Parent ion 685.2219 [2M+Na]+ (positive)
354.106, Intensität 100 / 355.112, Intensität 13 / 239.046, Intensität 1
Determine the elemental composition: C16H17N3O5. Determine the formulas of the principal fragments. 354.106 C16H17N3NaO5+. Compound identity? (2R)-1-[3-(2,4-dioxo-1,2,3,4-tetrahydroquinazolin-1-yl)propanoyl]pyrrolidine-2-carboxylic acid. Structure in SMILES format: n1(CCC(=O)N2CCCC2C(=O)O)c(=O)[nH]c(=O)c2ccccc21. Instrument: Bruker timsTOF Pro 2. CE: 20/40/60 eV combined. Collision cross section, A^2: 288.2.
